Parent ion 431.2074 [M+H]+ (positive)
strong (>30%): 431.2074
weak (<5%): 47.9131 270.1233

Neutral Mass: 430.2005
Candidate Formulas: C18H36Cl2N2O5 (0.0 ppm), C19H33F3O5S (+0.1 ppm), C25H26N4O3 (-0.9 ppm), C10H27F5N10OS (-2.1 ppm), C21H35Cl2F3O (-3.7 ppm); 66 CHNOPSFCl formulas within 5 ppm
Formula: C25H26N4O3
Groups: amide; benzene ring; piperidine
Smiles: CC1Oc2ccccc2OC1C(=O)Nc1ccc(-c2ccc(N3CCCCC3)nn2)cc1
Instrument: Orbitrap ID-X
Collision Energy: NCE 20%
